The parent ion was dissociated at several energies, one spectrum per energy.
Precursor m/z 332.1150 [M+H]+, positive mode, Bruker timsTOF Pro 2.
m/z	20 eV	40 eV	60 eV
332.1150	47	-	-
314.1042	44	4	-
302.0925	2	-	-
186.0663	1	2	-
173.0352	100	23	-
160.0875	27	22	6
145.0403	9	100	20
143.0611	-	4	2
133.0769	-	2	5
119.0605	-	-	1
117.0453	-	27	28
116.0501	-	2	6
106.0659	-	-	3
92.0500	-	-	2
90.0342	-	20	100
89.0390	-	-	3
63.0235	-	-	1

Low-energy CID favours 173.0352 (C9H5N2O2+), whereas high-energy CID favours 90.0342 (C6H4N+).
Main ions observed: 314.1042 C18H12N5O+; 173.0352 C9H5N2O2+; 160.0875 C9H10N3+; 145.0403 C8H5N2O+; 117.0453 C7H5N2+; 90.0342 C6H4N+
Neutral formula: C18H13N5O2
Molecular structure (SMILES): O=C(Nc1cccc(-c2ccn[nH]2)c1)c1n[nH]c(=O)c2ccccc12
